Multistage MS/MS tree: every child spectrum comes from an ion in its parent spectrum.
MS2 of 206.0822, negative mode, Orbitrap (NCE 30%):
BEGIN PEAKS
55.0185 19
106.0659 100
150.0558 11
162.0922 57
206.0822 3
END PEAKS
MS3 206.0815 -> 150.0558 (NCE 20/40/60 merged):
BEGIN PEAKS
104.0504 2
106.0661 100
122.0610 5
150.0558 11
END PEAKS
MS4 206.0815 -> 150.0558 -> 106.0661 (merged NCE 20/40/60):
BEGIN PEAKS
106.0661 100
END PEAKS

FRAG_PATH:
C11H12NO3- -(C3H4O)-> C8H8NO2- -(CO2)-> C7H8N-
ADDUCT	[M-H]-
FORMULA	C11H13NO3
SMILES	CCC(=O)Nc1ccc(C)cc1C(=O)O
